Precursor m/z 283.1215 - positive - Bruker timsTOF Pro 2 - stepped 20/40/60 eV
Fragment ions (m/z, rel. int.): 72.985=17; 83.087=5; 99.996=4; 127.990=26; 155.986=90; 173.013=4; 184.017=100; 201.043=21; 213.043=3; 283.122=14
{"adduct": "[M+H-H2O]+", "neutral_mass": "300.1241", "precursor_ion": "C14H20ClN2O2+", "formula": "C14H21ClN2O3", "groups": "amide; alcohol; pyridine; aryl chloride", "smiles": "CCOc1ncc(C(=O)NCC(C)(O)C(C)C)cc1Cl"}
